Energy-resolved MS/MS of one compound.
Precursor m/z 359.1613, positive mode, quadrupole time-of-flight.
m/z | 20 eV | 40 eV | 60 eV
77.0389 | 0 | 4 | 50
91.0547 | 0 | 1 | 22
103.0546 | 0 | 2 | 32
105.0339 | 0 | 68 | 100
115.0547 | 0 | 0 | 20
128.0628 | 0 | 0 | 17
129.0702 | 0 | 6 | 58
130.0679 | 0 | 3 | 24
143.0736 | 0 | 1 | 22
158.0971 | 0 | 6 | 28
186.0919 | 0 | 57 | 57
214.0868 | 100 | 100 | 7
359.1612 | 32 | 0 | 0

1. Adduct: [M+H]+
2. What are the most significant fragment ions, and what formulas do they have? 214.0868 C13H12NO2+; 186.0919 C12H12NO+; 158.0971 C11H12N+; 143.0736 C10H9N+; 77.0389 C6H5+
3. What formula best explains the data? C19H22N2O5
4. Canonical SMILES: O=C(O)CC1CN(C(=O)CCCc2ncc(-c3ccccc3)o2)CCO1
